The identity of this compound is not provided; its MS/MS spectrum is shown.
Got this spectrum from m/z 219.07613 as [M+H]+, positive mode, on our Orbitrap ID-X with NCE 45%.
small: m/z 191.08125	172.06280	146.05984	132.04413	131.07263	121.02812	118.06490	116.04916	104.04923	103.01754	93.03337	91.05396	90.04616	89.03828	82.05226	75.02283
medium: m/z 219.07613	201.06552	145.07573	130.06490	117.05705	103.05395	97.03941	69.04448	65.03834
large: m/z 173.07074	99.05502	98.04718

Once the [M+H]+ adduct is accounted for, M = 219.07613 - 1.0073 = 218.0689 Da.
Note: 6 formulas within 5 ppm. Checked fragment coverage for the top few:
C9H12F2N2S -0.3 ppm, 20%
C11H10N2O3 -1.3 ppm, 100%
C8H14ClF3O +1.5 ppm, 0%
C7H14F3O2P +2.3 ppm, 0%
C6H11ClN6O +2.6 ppm, 44%
Discriminating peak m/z 173.07074: C11H10N2O3 explains as C10H9N2O+; C6H11ClN6O has no candidate.
Formula C11H10N2O3 matches the most product ion signal (-1.3 ppm, 8 rings plus double bonds).
Formulas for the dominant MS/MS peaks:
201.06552 C11H9N2O2+, loss of water (H2O)
173.07074 C10H9N2O+, loss of formic acid (or H2O + CO) (CH2O2)
145.07573 C9H9N2+, loss of C2H2O3
99.05502 C4H7N2O+, loss of C7H4O2
98.04718 C4H6N2O+, loss of C7H5O2
69.04448 C3H5N2+, loss of C8H6O3
65.03834 C5H5+, loss of C6H6N2O3
Matched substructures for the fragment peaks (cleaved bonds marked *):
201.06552 *C(=O)c1cccc(Oc2nccn2C)c1
173.07074 *c1cccc(Oc2nccn2C)c1
99.05502 *Oc1nccn1C
98.04718 *Oc1nccn1C
Annotation: Cn1ccnc1Oc1cccc(C(=O)O)c1, C11H10N2O3
